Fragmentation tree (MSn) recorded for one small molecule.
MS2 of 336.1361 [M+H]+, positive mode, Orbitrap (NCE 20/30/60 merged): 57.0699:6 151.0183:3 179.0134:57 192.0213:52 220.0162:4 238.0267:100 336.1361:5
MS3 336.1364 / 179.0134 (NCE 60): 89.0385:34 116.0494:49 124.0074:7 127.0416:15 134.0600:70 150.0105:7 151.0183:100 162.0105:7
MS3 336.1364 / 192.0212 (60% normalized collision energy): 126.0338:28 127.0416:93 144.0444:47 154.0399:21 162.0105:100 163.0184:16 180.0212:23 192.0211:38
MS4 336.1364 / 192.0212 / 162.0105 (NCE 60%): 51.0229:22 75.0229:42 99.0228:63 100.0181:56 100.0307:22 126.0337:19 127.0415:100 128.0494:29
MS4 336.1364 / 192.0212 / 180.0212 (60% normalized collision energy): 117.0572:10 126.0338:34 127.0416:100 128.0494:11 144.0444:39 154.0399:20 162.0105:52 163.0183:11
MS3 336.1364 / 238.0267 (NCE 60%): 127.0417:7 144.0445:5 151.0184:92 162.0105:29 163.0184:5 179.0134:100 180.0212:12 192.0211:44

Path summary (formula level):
C18H23ClNO3+, minus C8H16O2 gives C10H7ClNO+, minus CH2O gives C9H5ClN+
C18H23ClNO3+, minus C8H16O2 gives C10H7ClNO+, minus C gives C9H7ClNO+
C18H23ClNO3+, minus C7H14 gives C11H9ClNO3+
Formula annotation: C18H22ClNO3. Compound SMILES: CCCCCC(C)OC(=O)COc1ccc(Cl)c2cccnc12. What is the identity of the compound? Cloquintocet-mexyl.
